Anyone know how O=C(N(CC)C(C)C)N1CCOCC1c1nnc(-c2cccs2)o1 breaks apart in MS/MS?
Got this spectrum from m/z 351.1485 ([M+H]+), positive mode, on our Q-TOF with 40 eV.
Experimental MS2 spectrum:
30-100%: 72.045, 114.092. 5-30%: 86.061, 153.012. 0-5%: 150.996, 167.028, 236.048.
